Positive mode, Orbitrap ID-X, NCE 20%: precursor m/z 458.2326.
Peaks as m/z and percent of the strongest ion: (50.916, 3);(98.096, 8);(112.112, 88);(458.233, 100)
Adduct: [M+H]+
Formula: C29H31NO4
Smiles: CC1=C(c2ccc(O)cc2)C(c2ccc(OCCN3CCCCC3)cc2)Oc2cc(O)ccc21
Name: rac-Acolbifene
